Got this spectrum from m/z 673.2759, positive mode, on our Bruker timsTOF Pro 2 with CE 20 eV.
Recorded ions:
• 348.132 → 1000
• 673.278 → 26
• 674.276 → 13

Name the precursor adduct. [2M+Na]+
Elemental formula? C18H19N3O3
Major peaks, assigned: 348.132 C18H19N3NaO3+
